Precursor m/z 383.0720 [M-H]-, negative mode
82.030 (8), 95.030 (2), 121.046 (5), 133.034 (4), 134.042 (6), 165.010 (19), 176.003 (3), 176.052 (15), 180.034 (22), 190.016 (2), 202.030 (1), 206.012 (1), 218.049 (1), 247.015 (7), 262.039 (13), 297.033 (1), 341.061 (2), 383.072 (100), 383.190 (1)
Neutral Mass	384.0789
Formula	C19H14ClFN4O2
Fragments	180.034 C8H7ClN3-, 176.052 C10H7FNO-, 134.042 C8H5FN-, 133.034 C8H4FN-
Name	N-(5-chloro-1-methyl-1H-1,3-benzodiazol-2-yl)-3-(4-fluorophenyl)-5-methyl-1,2-oxazole-4-carboxamide
Smiles	Cc1onc(-c2ccc(F)cc2)c1C(=O)Nc1nc2cc(Cl)ccc2n1C
Instrument	Bruker timsTOF Pro 2
Collision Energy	stepped 20/40/60 eV
Ccs	189.1
